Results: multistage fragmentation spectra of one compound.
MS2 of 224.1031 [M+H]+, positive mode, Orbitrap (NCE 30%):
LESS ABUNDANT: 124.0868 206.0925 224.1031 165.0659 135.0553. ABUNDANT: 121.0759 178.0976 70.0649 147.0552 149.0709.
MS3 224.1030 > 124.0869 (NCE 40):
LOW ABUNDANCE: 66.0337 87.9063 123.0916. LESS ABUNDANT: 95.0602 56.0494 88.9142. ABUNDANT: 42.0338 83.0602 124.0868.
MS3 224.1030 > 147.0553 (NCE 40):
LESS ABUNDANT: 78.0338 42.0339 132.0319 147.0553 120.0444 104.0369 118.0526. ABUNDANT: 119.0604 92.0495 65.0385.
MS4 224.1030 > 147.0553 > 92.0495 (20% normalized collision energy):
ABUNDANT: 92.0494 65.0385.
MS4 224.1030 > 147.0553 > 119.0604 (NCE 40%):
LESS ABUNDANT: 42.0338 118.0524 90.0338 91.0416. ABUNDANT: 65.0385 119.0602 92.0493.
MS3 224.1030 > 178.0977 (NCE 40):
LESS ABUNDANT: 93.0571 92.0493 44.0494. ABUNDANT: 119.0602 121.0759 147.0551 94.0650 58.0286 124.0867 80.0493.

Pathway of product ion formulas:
C10H14N3O3+ -(C4H4O3)-> C6H10N3+
C10H14N3O3+ -(C2H7NO2)-> C8H7N2O+ -(C2HNO)-> C6H6N+
C10H14N3O3+ -(C2H7NO2)-> C8H7N2O+ -(CO)-> C7H7N2+
C10H14N3O3+ -(CH2O2)-> C9H12N3O+
Question: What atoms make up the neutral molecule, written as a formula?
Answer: C10H13N3O3
Question: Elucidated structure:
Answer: CN1C(=O)CC(C(=O)O)C1c1cnn(C)c1
